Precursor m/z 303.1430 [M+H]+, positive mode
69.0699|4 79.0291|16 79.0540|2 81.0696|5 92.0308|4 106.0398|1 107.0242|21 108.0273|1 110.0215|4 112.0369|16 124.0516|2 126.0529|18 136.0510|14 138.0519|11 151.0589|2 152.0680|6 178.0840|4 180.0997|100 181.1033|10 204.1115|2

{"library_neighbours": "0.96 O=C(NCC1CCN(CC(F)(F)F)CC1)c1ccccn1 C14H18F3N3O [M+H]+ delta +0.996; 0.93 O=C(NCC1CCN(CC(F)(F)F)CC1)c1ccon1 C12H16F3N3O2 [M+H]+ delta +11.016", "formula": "C13H17F3N4O", "precursor_ion": "C13H18F3N4O+", "fragments": "180.0997 C8H13F3N+; 126.0529 C4H7F3N+; 112.0369 C3H5F3N+; 107.0242 C5H3N2O+; 79.0291 C4H3N2+", "smiles": "O=C(NCC1CCN(CC(F)(F)F)CC1)c1cnccn1", "instrument": "Bruker timsTOF Pro 2", "collision_energy": "40 eV", "ccs": "161.7"}
